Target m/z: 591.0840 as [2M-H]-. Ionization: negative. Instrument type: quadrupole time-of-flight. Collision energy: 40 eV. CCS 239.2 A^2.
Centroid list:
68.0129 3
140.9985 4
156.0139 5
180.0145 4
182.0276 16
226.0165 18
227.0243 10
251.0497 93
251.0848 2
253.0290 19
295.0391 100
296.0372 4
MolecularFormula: C12H12N2O5S. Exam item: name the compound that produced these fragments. 4-{[1-(1,2-oxazol-3-yl)ethyl]sulfamoyl}benzoic acid. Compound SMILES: CC(NS(=O)(=O)c1ccc(C(=O)O)cc1)c1ccon1.
